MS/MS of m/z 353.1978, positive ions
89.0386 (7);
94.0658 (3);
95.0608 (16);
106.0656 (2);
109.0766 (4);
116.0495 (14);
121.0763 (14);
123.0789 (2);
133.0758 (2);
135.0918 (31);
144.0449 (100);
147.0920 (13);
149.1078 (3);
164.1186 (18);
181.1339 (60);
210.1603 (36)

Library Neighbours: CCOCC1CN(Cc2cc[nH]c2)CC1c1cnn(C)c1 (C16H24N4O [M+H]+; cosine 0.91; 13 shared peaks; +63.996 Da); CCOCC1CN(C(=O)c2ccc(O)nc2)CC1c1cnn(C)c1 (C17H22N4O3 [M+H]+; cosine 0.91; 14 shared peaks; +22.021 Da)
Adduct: [M+H]+
Neutral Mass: 352.1899
Formula: C20H24N4O2
Smiles: CCOCC1CN(C(=O)c2cc3ccccc3[nH]2)CC1c1cnn(C)c1
Instrument: Bruker timsTOF Pro 2
Collision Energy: 40 eV
Ccs: 191.8
